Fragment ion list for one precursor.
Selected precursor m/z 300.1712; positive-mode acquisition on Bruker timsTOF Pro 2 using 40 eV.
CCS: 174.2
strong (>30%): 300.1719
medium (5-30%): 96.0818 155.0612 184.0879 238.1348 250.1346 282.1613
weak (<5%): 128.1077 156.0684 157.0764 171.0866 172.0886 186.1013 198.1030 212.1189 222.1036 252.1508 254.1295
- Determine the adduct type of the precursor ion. [M+H]+
- What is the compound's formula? C17H21N3O2
- Common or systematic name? 4-(methoxymethyl)-1-(2-phenylpyrimidin-4-yl)piperidin-4-ol
- Translate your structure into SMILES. COCC1(O)CCN(c2ccnc(-c3ccccc3)n2)CC1
